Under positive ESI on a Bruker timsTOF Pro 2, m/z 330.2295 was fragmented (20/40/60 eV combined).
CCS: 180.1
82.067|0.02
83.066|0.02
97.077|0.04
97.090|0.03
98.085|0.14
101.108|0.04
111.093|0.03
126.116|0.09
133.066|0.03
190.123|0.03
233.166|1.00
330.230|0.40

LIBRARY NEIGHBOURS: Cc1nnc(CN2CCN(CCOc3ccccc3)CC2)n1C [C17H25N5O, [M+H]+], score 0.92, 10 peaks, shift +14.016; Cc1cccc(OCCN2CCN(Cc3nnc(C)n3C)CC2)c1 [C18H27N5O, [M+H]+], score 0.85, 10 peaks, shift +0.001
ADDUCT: [M+H]+
NEUTRAL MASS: 329.2216
CANDIDATE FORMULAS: C15H28FN5O2 (-1.5 ppm), C18H27N5O (+2.0 ppm), C17H32ClN3O (-3.5 ppm), C12H29F2N5O3 (-4.9 ppm); 10 CHNOPSFCl formulas within 10 ppm
FORMULA: C18H27N5O
PRECURSOR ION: C18H28N5O+
FRAGMENTS: 233.166 C14H21N2O+, 126.116 C7H14N2+, 98.085 C5H10N2+
GROUPS: tertiary amine; benzene ring; piperazine
SMILES: C(COc1ccccc1C)N1CCN(Cc2nnc(C)n2C)CC1
